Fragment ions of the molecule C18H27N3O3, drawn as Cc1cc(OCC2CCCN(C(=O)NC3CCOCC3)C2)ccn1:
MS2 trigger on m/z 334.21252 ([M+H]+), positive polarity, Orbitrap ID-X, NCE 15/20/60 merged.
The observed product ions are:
intense: 44.04927 [C2H6N+],225.15983 [C12H21N2O2+]
moderate: 98.09601 [C6H12N+]
faint: 69.06948 [C5H9+],121.06443 [C8H9O+]
